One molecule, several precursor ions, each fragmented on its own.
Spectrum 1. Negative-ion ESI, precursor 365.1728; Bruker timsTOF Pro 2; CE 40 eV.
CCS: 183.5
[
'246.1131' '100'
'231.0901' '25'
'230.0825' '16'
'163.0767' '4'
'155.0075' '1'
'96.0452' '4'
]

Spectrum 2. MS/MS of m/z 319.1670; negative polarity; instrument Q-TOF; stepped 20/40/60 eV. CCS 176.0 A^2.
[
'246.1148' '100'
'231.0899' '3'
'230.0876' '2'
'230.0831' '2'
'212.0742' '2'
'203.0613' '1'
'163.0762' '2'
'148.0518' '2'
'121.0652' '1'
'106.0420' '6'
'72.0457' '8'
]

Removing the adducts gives 320.1746 from 365.1728 as [M+HCOO]-, 320.1743 from 319.1670 as [M-H]-.
Q: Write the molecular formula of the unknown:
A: C17H24N2O4
Q: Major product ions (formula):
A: from the [M-H]- precursor, 246.1148 C14H16NO3-; 106.0420 C7H6O-; 72.0457 C3H6NO-
Q: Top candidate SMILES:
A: CNC(=O)CC1(O)CCCN(C(=O)c2ccc(C)c(OC)c2)C1
Q: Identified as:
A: 2-[3-hydroxy-1-(3-methoxy-4-methylbenzoyl)piperidin-3-yl]-N-methylacetamide
